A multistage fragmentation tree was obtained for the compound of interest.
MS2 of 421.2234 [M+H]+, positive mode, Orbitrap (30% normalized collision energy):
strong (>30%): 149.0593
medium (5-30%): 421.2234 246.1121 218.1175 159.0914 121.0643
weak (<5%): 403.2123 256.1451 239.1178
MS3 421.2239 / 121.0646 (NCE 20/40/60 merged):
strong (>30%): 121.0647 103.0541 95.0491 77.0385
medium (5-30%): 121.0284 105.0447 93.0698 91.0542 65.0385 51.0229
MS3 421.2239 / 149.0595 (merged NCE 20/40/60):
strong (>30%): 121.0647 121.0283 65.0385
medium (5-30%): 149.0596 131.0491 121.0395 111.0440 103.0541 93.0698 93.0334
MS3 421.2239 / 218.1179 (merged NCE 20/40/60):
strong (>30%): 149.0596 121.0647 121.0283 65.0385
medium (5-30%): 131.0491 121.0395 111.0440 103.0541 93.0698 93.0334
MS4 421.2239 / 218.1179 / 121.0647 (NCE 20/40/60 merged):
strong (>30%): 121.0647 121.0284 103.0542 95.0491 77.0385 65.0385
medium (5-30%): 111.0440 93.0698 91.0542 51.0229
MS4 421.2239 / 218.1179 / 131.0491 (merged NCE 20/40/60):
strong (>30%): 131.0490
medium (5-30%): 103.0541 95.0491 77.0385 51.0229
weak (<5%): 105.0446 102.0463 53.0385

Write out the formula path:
C24H29N4O3+, minus C16H20N4O2 gives C8H9O+
C24H29N4O3+, minus C15H20N4O gives C9H9O2+
C24H29N4O3+, minus C11H13N3O gives C13H16NO2+, minus C5H7NO gives C8H9O+
C24H29N4O3+, minus C11H13N3O gives C13H16NO2+, minus C4H9NO gives C9H7O+
- Neutral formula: C24H28N4O3
- Report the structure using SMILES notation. c1cccc2c1nc(CNC(=O)C1CCCN1C(=O)c1ccccc1OCC)n2CC
